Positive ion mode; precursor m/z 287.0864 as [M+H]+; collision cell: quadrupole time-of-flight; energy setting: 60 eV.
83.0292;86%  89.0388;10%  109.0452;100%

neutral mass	286.0787
formula	C12H15FN2O3S
diagnostic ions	109.0452 = fluorobenzyl
groups	lactam, sulfonamide, benzene ring, aryl fluoride
smiles	Cc1cc(S(=O)(=O)NC2CCC(=O)NC2)ccc1F
